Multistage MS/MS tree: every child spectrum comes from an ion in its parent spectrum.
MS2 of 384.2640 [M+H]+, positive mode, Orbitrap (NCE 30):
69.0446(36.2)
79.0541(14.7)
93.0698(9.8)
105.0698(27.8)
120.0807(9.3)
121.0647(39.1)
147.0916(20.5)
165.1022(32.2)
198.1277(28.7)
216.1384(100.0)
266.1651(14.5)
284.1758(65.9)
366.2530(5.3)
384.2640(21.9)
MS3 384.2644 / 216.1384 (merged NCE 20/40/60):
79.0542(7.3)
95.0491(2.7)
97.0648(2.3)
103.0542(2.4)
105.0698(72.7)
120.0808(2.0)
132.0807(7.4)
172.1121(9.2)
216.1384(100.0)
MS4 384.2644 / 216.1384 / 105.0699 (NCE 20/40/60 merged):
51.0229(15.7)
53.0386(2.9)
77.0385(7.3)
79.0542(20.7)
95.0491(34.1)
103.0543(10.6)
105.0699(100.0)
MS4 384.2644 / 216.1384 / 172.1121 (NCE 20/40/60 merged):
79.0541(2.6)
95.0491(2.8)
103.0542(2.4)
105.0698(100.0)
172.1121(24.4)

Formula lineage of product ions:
C23H34N3O2+, minus C9H16N2O gives C14H18NO+, minus C6H9NO gives C8H9+
C23H34N3O2+, minus C9H16N2O gives C14H18NO+, minus C2H4O gives C12H14N+
1. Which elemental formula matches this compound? C23H33N3O2
2. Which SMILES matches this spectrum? OC1CC(Cn2cccn2)CC1NCc1ccccc1COC1CCCCC1
